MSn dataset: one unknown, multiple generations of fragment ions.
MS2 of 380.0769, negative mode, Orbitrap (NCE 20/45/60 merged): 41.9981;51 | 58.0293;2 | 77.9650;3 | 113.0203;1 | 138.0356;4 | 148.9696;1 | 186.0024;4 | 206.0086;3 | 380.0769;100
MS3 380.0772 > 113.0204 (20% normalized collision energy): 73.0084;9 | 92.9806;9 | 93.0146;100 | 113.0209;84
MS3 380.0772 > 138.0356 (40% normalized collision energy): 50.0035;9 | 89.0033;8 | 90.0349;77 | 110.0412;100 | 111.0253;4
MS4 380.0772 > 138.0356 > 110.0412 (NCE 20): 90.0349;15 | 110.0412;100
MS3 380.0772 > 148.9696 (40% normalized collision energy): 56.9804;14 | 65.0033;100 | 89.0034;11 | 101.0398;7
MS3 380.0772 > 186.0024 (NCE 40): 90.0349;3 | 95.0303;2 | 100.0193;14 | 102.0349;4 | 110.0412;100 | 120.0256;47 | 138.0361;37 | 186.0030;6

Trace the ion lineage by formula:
C18H16F2NO4S- -(C12H13NO4S)-> C6H3F2-
C18H16F2NO4S- -(C11H15F2NO2)-> C7HO2S-
C18H16F2NO4S- -(C8H12F2O3)-> C10H4NOS-
What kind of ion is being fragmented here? [M-H]-. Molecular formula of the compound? C18H17F2NO4S. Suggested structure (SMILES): O=C(CC1OCCc2ccccc21)NS(=O)(=O)Cc1cccc(F)c1F.
